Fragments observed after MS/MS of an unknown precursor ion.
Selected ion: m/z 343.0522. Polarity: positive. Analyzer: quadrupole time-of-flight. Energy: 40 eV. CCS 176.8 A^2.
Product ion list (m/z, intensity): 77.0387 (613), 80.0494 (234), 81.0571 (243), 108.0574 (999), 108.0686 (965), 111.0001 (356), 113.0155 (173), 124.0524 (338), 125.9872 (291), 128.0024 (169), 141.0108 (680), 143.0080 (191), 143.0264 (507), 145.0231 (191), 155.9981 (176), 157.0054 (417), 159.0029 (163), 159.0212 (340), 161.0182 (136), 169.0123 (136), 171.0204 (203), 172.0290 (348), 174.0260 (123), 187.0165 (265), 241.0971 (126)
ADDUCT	[M+H]+
FORMULA	C14H15ClN2O4S
SMILES	COc1cc(S(=O)(=O)Nc2cc(C)ccn2)c(OC)cc1Cl
